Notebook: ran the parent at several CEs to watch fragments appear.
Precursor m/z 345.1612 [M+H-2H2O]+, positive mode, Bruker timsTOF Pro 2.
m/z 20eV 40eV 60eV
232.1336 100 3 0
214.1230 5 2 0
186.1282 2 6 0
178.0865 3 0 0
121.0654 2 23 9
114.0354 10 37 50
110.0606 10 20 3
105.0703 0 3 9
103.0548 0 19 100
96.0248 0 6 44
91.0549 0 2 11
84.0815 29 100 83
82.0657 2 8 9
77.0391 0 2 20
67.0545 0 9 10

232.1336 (C14H18NO2+) dominates at low energy and 103.0548 (C8H7+) at high energy.
Exercise: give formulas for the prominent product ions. 232.1336 C14H18NO2+, 121.0654 C8H9O+, 114.0354 C8H4N+, 110.0606 C6H8NO+, 103.0548 C8H7+, 91.0549 C7H7+, 84.0815 C5H10N+, 77.0391 C6H5+. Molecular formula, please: C22H24N2O4. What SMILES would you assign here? N1(C(=O)c2ccccc2)CCCN(C(=O)CCc2ccc(C(=O)O)cc2)CC1.
